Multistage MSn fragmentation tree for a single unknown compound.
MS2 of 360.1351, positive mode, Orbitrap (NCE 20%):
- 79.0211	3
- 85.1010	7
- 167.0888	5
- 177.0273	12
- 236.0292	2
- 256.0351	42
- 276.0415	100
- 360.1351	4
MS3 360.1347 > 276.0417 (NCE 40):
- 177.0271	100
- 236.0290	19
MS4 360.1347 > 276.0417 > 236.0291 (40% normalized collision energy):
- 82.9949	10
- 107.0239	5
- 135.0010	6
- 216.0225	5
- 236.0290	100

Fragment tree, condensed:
C16H21F3N3OS+ -(C6H12)-> C10H9F3N3OS+ -(F2H2)-> C10H7FN3OS+
Adduct	[M+H]+
Formula	C16H20F3N3OS
Smiles	CC(C)CC(C)c1sccc1NC(=O)c1cn(C)nc1C(F)(F)F
Name	Penthiopyrad
